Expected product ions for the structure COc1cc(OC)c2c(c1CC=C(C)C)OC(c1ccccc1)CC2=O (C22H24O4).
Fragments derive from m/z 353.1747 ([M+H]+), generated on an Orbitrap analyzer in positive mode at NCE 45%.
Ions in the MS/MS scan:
Major, 30-100%: 193.0498 [C10H9O4+]
Moderate, 5-30%: 163.0393 [C9H7O3+]
